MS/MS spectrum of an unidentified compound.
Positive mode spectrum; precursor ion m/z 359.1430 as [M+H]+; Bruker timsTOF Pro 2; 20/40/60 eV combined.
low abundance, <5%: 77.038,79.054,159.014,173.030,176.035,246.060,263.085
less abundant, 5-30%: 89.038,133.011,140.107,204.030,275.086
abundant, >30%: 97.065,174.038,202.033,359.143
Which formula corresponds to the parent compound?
C19H22N2O3S
Annotated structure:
Cc1nc(-c2cccc(C(=O)N3CCOC4(CCCOC4)C3)c2)cs1
